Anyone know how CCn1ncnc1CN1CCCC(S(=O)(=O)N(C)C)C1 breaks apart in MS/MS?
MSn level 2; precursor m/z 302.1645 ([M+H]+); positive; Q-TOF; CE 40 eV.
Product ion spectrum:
abundant, 30-100%: m/z 96.081 [C6H10N+] 98.097 [C6H12N+] 205.101 [C8H17N2O2S+]
less abundant, 5-30%: m/z 162.059 [C6H12NO2S+] 193.145 [C10H17N4+]
low abundance, 0-5%: m/z 110.071 [C5H8N3+]
Ion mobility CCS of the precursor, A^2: 165.2
